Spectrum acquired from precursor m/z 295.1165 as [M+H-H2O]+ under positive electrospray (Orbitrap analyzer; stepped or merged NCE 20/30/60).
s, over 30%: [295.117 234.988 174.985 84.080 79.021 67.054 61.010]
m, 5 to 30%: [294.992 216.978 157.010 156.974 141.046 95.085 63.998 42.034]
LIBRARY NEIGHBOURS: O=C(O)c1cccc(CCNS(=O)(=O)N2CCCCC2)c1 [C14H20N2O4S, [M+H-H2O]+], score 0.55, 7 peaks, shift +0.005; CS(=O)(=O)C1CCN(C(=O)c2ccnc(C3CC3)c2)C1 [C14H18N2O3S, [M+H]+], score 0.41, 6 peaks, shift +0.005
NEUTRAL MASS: 312.1198
FORMULA: C14H15F3N4O
RDBE: 8
SMILES: NC(CNC(=O)c1cccn2cc(C(F)(F)F)nc12)C1CC1
